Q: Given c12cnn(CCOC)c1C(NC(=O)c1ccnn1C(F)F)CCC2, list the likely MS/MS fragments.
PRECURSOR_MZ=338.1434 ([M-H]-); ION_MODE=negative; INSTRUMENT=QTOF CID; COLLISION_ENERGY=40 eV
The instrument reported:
strong (>30%): 288.1463 117.0289 90.0173
medium (5-30%): 113.0159
weak (<5%): 297.1412 294.0567 262.0550
